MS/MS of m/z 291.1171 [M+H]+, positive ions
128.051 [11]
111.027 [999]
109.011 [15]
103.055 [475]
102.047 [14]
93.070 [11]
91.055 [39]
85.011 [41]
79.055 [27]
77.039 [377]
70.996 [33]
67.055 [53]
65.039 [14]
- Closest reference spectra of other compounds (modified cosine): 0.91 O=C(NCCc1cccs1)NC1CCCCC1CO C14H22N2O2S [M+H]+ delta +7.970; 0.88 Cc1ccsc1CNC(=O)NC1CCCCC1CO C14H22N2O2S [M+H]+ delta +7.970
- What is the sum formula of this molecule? C15H18N2O2S
- Give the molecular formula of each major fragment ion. 111.027 C6H7S+; 103.055 C8H7+; 91.055 C7H7+; 85.011 C4H5S+; 77.039 C6H5+
- What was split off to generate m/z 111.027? C9H12N2O2
- Groups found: alcohol, urea, benzene ring, thiophene
- SMILES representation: Cc1ccsc1CNC(=O)NC(CO)c1ccccc1
- Instrument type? Bruker timsTOF Pro 2
- Which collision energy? 60 eV
- CCS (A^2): 241.6
